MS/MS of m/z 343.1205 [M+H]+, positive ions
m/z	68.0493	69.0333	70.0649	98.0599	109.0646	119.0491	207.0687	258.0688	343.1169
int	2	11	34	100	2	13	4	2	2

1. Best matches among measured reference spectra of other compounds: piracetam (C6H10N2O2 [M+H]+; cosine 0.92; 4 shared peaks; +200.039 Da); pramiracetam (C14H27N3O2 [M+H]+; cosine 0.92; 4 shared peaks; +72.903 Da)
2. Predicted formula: C19H19ClN2O2
3. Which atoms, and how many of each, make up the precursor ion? C19H20ClN2O2+
4. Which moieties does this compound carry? amide; lactam; benzene ring; aryl chloride
5. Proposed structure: Cc1cccc(C(=O)N(CN2CCCC2=O)c2cccc(Cl)c2)c1
6. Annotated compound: N-(3-chlorophenyl)-3-methyl-N-[(2-oxopyrrolidin-1-yl)methyl]benzamide
7. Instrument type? Orbitrap ID-X
8. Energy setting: NCE 15/20/60 merged
